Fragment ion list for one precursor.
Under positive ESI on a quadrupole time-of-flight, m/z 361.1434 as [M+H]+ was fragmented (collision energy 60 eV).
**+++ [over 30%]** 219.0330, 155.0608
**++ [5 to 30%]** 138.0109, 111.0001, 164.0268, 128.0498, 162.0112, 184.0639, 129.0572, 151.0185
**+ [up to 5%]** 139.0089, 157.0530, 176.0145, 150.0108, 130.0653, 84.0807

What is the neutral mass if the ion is [M+H]+? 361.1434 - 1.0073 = 360.1361 Da.
Taking C18H21ClN4O2 from the 93 candidates at 10 ppm (+2.3 ppm error, RDBE 10).
Which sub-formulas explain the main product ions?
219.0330 C11H8ClN2O+, loss of C7H14N2O
162.0112 C9H5ClN+, loss of C9H17N3O2
155.0608 C10H7N2+, loss of C8H15ClN2O2
111.0001 C6H4Cl+, loss of C12H18N4O2
Rough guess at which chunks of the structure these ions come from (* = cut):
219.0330 *C(=O)c1nn(-c2ccccc2Cl)cc1C
155.0608 *c1ccccc1-n1cc(C)c(*)n1
111.0001 *c1ccccc1Cl
The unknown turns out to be 1-[1-(2-chlorophenyl)-4-methyl-1H-pyrazole-3-carbonyl]-N-methylpiperidine-3-carboxamide; its formula is C18H21ClN4O2 and its SMILES is C(=O)(NC)C1CCCN(C(=O)c2nn(-c3ccccc3Cl)cc2C)C1.
